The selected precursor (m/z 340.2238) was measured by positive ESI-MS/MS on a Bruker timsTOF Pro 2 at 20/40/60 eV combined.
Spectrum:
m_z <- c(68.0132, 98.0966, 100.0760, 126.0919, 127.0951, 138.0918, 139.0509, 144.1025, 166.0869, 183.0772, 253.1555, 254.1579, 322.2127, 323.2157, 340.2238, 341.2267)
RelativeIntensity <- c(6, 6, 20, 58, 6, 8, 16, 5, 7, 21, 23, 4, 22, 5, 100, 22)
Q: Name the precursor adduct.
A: [M+H]+
Q: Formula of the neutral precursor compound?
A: C17H29N3O4
Q: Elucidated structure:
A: CCC(CC)c1cc(C(=O)N(C)CC(O)CN2CCOCC2)on1
